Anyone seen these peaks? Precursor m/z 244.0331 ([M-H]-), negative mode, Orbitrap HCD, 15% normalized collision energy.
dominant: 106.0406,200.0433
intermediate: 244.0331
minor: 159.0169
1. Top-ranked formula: C9H6F3N3O2
2. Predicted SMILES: Cc1cc2nc(C(=O)O)cc(C(F)(F)F)n2n1
